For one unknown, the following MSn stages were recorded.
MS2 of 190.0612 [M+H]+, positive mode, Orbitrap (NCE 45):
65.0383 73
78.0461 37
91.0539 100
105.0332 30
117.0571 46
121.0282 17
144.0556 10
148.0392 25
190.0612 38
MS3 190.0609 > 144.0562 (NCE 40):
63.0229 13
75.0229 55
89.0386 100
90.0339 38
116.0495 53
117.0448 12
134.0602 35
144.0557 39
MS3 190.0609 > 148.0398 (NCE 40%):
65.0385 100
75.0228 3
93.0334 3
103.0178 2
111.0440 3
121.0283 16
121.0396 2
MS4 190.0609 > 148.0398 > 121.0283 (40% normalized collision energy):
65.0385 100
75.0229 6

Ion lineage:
C9H8N3O2+ -(CH2O2)-> C8H6N3+
C9H8N3O2+ -(CH2N2)-> C8H6NO2+ -(CHN)-> C7H5O2+
Formula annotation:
C9H7N3O2
Tentative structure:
O=C(O)c1cccc(-n2ccnn2)c1
